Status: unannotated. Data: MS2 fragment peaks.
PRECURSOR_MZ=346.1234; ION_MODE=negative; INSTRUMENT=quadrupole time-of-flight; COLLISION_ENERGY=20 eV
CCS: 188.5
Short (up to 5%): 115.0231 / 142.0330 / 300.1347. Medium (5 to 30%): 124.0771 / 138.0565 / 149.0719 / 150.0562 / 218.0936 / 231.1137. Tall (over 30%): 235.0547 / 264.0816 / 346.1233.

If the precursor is [M-H]-, then M = 346.1234 + 1.0073 = 347.1307 Da.
Of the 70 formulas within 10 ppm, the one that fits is C17H21N3O3S (+0.9 ppm, RDBE 9).
Sub-formulas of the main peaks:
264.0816 C12H14N3O2S-, loss of C5H6O
235.0547 C11H11N2O2S-, loss of C6H9NO
231.1137 C13H15N2O2-, loss of C4H5NOS
218.0936 C11H12N3O2-, loss of C6H8OS
150.0562 C8H8NO2-, loss of C9H12N2OS
149.0719 C8H9N2O-, loss of C9H11NO2S
124.0771 C7H10NO-, loss of C10H10N2O2S
Annotated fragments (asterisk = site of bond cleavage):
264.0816 *N1CSCC1C(=O)Nc1ccc(CC(N)=O)cc1
149.0719 *Nc1ccc(CC(N)=O)cc1
Assigned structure NC(=O)Cc1ccc(NC(=O)C2CSCN2C(=O)C2CCC2)cc1; molecular formula C17H21N3O3S.
